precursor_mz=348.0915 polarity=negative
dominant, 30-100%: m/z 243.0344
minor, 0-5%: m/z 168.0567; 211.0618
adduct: [M-H]-
formula: C18H15N5OS
fragments: 243.0344 C11H7N4OS-
smiles: O=c1[nH]c(SCCc2cccnc2)nc2c1cnn2-c1ccccc1
instrument: Bruker timsTOF Pro 2
collision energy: 40 eV
ccs: 184.4
